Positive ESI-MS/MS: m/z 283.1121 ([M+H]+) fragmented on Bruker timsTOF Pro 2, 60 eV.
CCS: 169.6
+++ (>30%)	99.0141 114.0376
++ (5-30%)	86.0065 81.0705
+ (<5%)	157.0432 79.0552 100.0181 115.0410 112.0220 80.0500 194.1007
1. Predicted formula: C13H18N2O3S
2. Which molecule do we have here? 1-(2-ethyl-1,3-thiazole-5-amido)cyclohexane-1-carboxylic acid
3. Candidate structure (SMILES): CCc1ncc(C(=O)NC2(C(=O)O)CCCCC2)s1
